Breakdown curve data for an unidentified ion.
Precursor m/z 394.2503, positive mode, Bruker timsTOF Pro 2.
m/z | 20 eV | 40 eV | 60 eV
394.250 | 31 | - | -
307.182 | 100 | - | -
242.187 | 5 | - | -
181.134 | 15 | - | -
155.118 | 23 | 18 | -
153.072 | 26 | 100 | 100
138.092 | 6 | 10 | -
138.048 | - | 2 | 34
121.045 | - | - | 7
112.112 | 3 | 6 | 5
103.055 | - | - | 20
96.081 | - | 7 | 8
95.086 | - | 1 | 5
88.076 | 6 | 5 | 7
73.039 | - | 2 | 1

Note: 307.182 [C17H24FN2O2+] is the top peak at low CE, replaced by 153.072 [C9H10FO+] once the energy is high.
Name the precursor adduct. [M+H]+. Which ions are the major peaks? 307.182 C17H24FN2O2+, 181.134 C10H17N2O+, 155.118 C8H15N2O+, 153.072 C9H10FO+. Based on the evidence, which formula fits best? C21H32FN3O3. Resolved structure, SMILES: CCC1(N2CCOCC2)CCN(C(=O)NC(C)c2ccc(OC)c(F)c2)CC1. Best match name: 4-ethyl-N-[1-(3-fluoro-4-methoxyphenyl)ethyl]-4-(morpholin-4-yl)piperidine-1-carboxamide.
